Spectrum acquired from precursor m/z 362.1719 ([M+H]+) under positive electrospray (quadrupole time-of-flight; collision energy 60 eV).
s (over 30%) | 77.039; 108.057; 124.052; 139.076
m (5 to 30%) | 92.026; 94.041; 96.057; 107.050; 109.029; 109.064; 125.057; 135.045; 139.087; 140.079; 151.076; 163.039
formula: C18H23N3O5
smiles: COc1cc(OC)cc(C(C(=O)O)N2CCCC(c3nc(C)no3)C2)c1
